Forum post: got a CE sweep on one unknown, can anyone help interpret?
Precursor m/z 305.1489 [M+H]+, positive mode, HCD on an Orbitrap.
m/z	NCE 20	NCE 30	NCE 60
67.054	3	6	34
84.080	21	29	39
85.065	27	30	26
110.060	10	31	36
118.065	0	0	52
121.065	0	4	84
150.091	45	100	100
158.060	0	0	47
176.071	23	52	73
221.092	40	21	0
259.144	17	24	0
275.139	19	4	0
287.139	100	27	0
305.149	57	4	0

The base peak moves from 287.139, C16H19N2O3+, at the lowest energy to 150.091, C9H12NO+, at the highest.
{"fragments": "287.139 C16H19N2O3+; 275.139 C15H19N2O3+; 259.144 C15H19N2O2+; 221.092 C11H13N2O3+; 176.071 C10H10NO2+; 158.060 C10H8NO+; 150.091 C9H12NO+; 121.065 C8H9O+", "formula": "C16H20N2O4", "smiles": "CC1OCCC1N1C(=O)NC(Cc2cccc(OC)c2)C1=O"}
